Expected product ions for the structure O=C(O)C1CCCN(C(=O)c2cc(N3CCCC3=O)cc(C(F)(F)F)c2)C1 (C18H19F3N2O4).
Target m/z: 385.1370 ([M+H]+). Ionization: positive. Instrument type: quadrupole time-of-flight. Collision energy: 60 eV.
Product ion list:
data = [(130.0656, 4, "C9H8N+"), (131.0734, 6, "C9H9N+"), (133.0261, 4), (133.0454, 3), (152.0310, 3, "C8H4F2N+"), (160.0475, 6), (165.0514, 5), (166.0472, 4), (172.0375, 19, "C8H5F3N+"), (180.0625, 11), (186.0167, 7, "C8H3F3NO+"), (200.0324, 14, "C9H5F3NO+"), (200.0684, 12, "C10H9F3N+"), (208.0574, 3, "C11H8F2NO+"), (228.0636, 100, "C11H9F3NO+"), (256.0590, 21, "C12H9F3NO2+")]
Collision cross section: 186.4
